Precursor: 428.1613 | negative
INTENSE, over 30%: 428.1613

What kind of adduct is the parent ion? [M-H]-
What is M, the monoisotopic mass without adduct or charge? 429.1689
Candidate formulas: C13H29ClF4N5O2P (+0.5 ppm), C25H23N3O4 (-0.7 ppm), C14H25F6N3O5 (-2.9 ppm), C13H26F2N7O5P (-3.6 ppm); 82 CHNOPSFCl formulas within 5 ppm
Empirical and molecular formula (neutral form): C25H23N3O4
MS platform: Orbitrap ID-X
CE: NCE 20
